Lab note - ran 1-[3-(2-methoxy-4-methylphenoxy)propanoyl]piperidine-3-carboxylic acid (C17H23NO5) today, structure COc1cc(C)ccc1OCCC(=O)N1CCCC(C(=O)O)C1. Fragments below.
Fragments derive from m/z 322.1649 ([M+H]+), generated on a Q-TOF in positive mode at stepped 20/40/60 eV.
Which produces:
184.098 100 C9H14NO3+
322.165 54 C17H24NO5+
84.081 30 C5H10N+
130.087 26 C6H12NO2+
128.072 24 C6H10NO2+
136.053 12 C8H8O2+
112.076 11 C6H10NO+
193.087 7 C11H13O3+
